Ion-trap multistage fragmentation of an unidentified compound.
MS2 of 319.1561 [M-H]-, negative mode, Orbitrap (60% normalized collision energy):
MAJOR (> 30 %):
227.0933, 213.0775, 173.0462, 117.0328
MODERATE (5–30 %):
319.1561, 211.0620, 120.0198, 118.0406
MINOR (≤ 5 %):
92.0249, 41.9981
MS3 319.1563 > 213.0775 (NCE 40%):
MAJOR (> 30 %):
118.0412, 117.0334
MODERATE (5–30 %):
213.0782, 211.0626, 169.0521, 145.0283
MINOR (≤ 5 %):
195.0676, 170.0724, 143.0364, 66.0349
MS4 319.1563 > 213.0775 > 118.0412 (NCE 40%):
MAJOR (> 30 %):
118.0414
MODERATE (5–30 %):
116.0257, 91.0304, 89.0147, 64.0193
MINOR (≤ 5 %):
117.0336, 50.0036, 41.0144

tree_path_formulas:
C19H19N4O- -(C8H10)-> C11H9N4O- -(C5H5NO)-> C6H4N3-
{"formula": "C19H20N4O", "smiles": "CC1CN(C(=O)c2cnc3nc[nH]c3c2)CCC1c1ccccc1"}
